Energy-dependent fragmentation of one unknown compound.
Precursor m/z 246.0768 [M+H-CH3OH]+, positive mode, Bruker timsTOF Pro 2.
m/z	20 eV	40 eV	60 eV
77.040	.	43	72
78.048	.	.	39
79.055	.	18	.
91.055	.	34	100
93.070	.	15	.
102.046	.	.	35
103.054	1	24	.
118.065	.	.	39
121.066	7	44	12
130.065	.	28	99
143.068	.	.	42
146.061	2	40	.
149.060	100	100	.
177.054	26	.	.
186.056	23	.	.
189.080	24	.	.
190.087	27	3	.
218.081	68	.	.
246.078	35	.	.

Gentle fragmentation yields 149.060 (C9H9O2+) as the main ion, while stronger fragmentation makes 91.055 (C7H7+) the main ion.
List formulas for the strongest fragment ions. 218.081 C12H12NO3+; 190.087 C11H12NO2+; 189.080 C11H11NO2+; 186.056 C11H8NO2+; 177.054 C10H9O3+; 149.060 C9H9O2+; 146.061 C9H8NO+; 130.065 C9H8N+
Proposed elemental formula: C14H15NO5
Resolved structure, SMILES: COC(=O)Cc1cccc(OC)c1OCc1ccon1
